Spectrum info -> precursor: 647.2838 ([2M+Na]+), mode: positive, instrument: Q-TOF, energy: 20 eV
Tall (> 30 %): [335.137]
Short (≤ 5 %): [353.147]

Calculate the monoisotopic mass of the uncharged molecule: 312.1474
Give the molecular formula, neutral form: C18H20N2O3
Identify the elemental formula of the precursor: C36H40N4NaO6+
